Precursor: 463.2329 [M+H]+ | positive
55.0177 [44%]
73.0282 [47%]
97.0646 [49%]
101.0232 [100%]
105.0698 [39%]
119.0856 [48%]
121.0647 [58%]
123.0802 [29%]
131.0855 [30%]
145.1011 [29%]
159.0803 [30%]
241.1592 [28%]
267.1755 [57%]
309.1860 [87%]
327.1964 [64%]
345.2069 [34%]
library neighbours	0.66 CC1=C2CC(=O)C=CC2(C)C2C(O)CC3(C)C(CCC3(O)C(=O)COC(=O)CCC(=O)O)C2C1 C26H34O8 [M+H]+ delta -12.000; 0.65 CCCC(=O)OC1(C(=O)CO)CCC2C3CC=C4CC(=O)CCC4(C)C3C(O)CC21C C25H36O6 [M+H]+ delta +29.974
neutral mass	462.2254
formula	C25H34O8
fragments	327.1964 C21H27O3+, 309.1860 C21H25O2+, 267.1755 C19H23O+, 121.0647 C8H9O+, 101.0232 C4H5O3+
smiles	CC12CCC(=O)C=C1CCC1C2C(O)CC2(C)C1CCC2(O)C(=O)COC(=O)CCC(=O)O
name	hydrocortisone hemisuccinate
instrument	Orbitrap ID-X
collision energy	NCE 20/30/60 merged
